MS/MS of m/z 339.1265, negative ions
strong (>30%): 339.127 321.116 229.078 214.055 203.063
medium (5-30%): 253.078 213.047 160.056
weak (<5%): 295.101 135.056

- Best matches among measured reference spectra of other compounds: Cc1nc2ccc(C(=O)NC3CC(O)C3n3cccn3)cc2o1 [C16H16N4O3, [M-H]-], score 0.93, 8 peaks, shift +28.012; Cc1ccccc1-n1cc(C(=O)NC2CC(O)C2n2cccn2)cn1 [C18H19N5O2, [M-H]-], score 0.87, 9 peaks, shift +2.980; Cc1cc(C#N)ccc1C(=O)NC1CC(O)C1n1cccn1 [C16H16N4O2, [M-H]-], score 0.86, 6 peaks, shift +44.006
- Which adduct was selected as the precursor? [M-H]-
- Elemental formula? C18H17FN4O2
- What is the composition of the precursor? C18H16FN4O2-
- Identify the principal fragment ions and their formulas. 321.116 C18H14FN4O-; 229.078 C13H10FN2O-; 214.055 C12H7FN2O-; 213.047 C12H6FN2O-; 203.063 C11H8FN2O-
- From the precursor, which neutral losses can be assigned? H2O (water) to 321.116
- Elucidated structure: Cc1nc2cc(F)ccc2cc1C(=O)NC1CC(O)C1n1cccn1
- Instrument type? Bruker timsTOF Pro 2
- CE: 20 eV
- Collision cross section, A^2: 179.4
